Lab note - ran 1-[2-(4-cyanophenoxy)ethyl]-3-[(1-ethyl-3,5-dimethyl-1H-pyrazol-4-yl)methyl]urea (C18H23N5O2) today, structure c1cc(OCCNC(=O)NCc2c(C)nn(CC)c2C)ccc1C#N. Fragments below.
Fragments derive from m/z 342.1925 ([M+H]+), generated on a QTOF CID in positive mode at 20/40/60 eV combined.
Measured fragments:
**STRONG** 342.1928 [C18H24N5O2+]	180.1137 [C9H14N3O+]	137.1078 [C8H13N2+]	125.1076 [C7H13N2+]	109.0764 [C6H9N2+]
**MEDIUM** 97.0762 [C5H9N2+]
**WEAK** 152.0826 [C7H10N3O+]	68.0496
Collision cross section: 170.5
